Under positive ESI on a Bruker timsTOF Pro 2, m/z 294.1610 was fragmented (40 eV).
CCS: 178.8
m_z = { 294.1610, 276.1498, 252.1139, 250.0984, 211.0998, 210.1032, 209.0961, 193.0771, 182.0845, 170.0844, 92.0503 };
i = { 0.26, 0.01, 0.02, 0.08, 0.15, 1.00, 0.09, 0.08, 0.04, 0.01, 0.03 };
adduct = [M+H]+
formula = C18H19N3O
groups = amide; benzene ring; imidazole
smiles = CC(C)CC(=O)Nc1cccc(-c2nc3ccccc3[nH]2)c1
